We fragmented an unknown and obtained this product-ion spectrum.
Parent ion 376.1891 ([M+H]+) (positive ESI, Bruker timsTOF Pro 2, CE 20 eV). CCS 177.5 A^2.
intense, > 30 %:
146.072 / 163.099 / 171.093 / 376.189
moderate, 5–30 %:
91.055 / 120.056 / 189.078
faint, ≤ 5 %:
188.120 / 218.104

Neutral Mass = 375.1808
Precursor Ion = C20H22N7O+
Fragments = 171.093 C11H11N2+; 163.099 C8H11N4+; 146.072 C8H8N3+
Diagnostic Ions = 91.055 = benzyl/tropylium
Formula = C20H21N7O
Rdbe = 14
Groups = urea, benzene ring, pyridine, imidazole
Smiles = CC(NC(=O)NCc1ccc(Cn2ccnc2)cc1)c1nnc2ccccn12
